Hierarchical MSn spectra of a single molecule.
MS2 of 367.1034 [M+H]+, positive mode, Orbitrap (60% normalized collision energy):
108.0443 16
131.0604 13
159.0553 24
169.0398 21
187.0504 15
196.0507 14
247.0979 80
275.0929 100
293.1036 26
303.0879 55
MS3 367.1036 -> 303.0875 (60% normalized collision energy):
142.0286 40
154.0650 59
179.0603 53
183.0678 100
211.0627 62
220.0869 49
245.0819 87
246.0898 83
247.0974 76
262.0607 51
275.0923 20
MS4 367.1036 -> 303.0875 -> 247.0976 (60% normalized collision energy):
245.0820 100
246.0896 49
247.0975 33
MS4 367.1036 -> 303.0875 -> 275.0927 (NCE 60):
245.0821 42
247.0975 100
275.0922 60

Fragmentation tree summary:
C18H15N4O5+ -(CH4O3)-> C17H11N4O2+ -(C2O2)-> C15H11N4+
C18H15N4O5+ -(CH4O3)-> C17H11N4O2+ -(CO)-> C16H11N4O+
FORMULA	C18H14N4O5
SMILES	c1cc(Nc2nccc(Nc3ccc(O)c(C(=O)O)c3)n2)cc(C(=O)O)c1
